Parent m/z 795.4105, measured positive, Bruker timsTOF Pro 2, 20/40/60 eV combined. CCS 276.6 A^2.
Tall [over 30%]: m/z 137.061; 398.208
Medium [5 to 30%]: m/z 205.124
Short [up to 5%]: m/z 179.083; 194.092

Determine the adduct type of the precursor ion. [2M+H]+. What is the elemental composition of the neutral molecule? C22H27N3O4. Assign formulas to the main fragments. 398.208 C22H28N3O4+, 205.124 C13H17O2+, 137.061 C8H9O2+. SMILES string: COc1cc(CNC(=O)c2ncoc2C2C3CNC2C3)ccc1OC1CCCC1.
